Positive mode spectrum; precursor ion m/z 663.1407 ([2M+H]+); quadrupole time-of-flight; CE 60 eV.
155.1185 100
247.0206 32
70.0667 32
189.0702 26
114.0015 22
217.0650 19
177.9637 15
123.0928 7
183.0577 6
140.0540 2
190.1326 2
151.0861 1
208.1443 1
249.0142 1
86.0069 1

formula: C12H17N3O4S2
fragments: 247.0206 C8H11N2O3S2+, 177.9637 C4H4NO3S2+, 155.1185 C8H15N2O+, 114.0015 C4H4NOS+, 70.0667 C4H8N+
name: N-cyclopropyl-1-[(4-methyl-2-oxo-2,3-dihydro-1,3-thiazol-5-yl)sulfonyl]pyrrolidine-2-carboxamide
smiles: Cc1[nH]c(=O)sc1S(=O)(=O)N1CCCC1C(=O)NC1CC1
